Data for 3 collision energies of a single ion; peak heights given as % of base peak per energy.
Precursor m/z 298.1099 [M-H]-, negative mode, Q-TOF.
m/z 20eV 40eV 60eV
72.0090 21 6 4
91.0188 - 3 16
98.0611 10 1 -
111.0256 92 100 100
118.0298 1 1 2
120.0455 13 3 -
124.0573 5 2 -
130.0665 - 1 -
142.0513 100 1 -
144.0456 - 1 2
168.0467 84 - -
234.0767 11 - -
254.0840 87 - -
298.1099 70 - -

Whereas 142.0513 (C6H8NO3-) is the most intense fragment under gentle conditions, 111.0256 (C6H4FO-) prevails under harsh ones.
FRAGMENTS	254.0840 C12H13FNO4-, 234.0767 C12H12NO4-, 168.0467 C8H7FNO2-, 142.0513 C6H8NO3-, 120.0455 C7H6NO-, 111.0256 C6H4FO-, 91.0188 C6H3O-, 72.0090 C2H2NO2-
FORMULA	C14H18FNO5
SMILES	CCC(Oc1ccccc1F)C(=O)NC(C(=O)O)C(C)O
NAME	(2S,3R)-2-[2-(2-fluorophenoxy)butanamido]-3-hydroxybutanoic acid
